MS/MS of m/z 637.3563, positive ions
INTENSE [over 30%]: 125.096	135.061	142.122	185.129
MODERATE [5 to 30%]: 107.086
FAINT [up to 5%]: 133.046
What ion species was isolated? [2M+H]+. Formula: C18H23FN2O2. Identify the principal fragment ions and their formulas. 185.129 C9H17N2O2+; 135.061 C9H8F+; 125.096 C8H13O+. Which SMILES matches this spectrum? O=C(NC1CCc2cc(F)ccc21)NC1C2CCOC2C1(C)C. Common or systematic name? 3-{7,7-dimethyl-2-oxabicyclo[3.2.0]heptan-6-yl}-1-(5-fluoro-2,3-dihydro-1H-inden-1-yl)urea. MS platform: Bruker timsTOF Pro 2. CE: 60 eV. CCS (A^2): 258.0.
